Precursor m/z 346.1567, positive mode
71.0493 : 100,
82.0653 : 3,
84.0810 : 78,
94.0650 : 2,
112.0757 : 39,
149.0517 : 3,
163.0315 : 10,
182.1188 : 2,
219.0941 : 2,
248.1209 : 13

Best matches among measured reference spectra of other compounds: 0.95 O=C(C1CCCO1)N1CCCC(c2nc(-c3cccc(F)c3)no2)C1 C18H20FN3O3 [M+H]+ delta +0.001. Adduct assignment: [M+H]+. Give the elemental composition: C18H20FN3O3. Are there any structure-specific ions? 84.0810 = tetrahydropyridinium (piperidine type). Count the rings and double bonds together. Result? 10. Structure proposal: c1(F)ccc(-c2noc(C3CCCN(C(=O)C4CCCO4)C3)n2)cc1. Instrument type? Bruker timsTOF Pro 2. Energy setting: 40 eV. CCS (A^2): 177.1.
